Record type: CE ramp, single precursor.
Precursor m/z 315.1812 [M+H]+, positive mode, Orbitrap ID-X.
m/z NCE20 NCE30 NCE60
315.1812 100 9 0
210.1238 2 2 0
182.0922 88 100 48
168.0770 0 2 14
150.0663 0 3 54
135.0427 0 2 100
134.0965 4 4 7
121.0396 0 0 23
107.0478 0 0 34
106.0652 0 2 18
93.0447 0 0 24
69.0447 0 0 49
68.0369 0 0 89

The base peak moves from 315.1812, C17H23N4O2+, at the lowest energy to 135.0427, C6H5N3O+, at the highest.
FRAGMENTS: 182.0922 C8H12N3O2+; 168.0770 C7H10N3O2+; 150.0663 C7H8N3O+; 135.0427 C6H5N3O+; 121.0396 C6H5N2O+; 107.0478 C5H5N3+; 93.0447 C5H5N2+
FORMULA: C17H22N4O2
SMILES: COCc1nc(OC)cc(N2CC(C)(C)C2c2cccnc2)n1
